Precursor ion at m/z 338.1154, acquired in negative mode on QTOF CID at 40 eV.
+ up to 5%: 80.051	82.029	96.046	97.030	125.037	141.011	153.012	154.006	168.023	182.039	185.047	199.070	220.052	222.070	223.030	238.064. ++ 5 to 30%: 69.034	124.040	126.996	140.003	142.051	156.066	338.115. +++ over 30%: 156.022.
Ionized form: [M-H]-
m/z 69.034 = C4H5O-
Loss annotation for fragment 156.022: C10H14O3
Give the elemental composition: C17H22ClNO4
RDB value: 7
Detected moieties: carboxylic acid, alcohol, tertiary amine, benzene ring, piperidine, aryl chloride
SMILES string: O=C(O)C1(O)CCN(Cc2cc(Cl)ccc2OCC2CC2)CC1
